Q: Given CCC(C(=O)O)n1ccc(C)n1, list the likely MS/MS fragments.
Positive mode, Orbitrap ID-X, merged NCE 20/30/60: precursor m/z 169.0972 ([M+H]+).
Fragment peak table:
41.038 (4, C3H5+), 42.034 (5), 45.033 (4, C2H5O+), 56.049 (3), 67.041 (4), 83.060 (20, C4H7N2+), 95.060 (14, C5H7N2+), 113.071 (4, C5H9N2O+), 123.091 (100, C7H11N2+), 169.097 (26, C8H13N2O2+)
